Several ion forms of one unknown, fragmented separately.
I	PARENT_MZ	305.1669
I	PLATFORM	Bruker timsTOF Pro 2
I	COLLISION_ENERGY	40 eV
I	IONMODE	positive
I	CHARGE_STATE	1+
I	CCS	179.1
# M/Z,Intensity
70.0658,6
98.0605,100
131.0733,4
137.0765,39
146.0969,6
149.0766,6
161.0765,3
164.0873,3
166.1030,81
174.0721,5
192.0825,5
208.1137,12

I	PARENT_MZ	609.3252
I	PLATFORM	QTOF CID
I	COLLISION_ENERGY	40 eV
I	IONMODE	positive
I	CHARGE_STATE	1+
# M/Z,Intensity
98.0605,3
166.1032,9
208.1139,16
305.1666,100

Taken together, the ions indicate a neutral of 304.1596 from 305.1669 as [M+H]+, 304.1590 from 609.3252 as [2M+H]+.
Molecular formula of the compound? C17H21FN2O2. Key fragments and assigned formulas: from the [2M+H]+ precursor, 305.1666 C17H22FN2O2+; 166.1032 C10H13FN+; 98.0605 C5H8NO+. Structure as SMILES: Cc1cc(F)cc2c1CN(C(=O)CC1CCCC(=O)N1)CC2.
